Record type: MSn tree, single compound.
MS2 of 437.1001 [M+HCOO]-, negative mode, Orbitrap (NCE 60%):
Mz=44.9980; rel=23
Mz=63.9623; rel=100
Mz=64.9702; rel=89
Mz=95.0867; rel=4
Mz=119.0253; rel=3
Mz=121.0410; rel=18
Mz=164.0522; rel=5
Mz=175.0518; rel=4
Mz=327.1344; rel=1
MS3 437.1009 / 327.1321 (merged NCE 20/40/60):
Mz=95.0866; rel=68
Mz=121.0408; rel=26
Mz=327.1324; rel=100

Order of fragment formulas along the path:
C17H20F3N2O6S-, minus CH2O4S gives C16H18F3N2O2-
Q: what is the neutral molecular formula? C16H19F3N2O4S. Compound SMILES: O=C(NCc1ccc(OCC(F)(F)F)nc1)C1CC12CCS(=O)(=O)CC2.
